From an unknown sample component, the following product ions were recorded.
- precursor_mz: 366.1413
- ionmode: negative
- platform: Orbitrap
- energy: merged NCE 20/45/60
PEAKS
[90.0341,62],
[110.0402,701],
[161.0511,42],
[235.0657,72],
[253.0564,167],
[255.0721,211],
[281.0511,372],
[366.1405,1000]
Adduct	[M-H]-
Formula	C21H19F2N3O
Smiles	O=C(c1cnc2ccc(F)cc2c1Nc1cccc(F)c1)N1CCCCC1
